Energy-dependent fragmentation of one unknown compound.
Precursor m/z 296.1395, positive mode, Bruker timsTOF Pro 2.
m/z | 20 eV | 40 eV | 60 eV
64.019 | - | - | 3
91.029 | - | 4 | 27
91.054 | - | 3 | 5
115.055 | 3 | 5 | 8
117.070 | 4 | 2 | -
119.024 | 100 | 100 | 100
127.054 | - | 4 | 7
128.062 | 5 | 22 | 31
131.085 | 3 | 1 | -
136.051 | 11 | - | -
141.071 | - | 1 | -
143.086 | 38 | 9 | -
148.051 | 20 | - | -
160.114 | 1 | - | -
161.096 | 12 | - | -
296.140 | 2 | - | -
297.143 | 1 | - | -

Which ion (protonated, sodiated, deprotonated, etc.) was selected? [M+H]+
Write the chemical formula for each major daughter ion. 161.096 C11H13O+, 148.051 C7H6N3O+, 143.086 C11H11+, 136.051 C6H6N3O+, 128.062 C10H8+, 119.024 C6H3N2O+, 91.029 C5H3N2+
Give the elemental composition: C17H17N3O2
Propose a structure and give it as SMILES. N#Cc1cc(C(=O)NCC2CCOC2c2ccccc2)c[nH]1
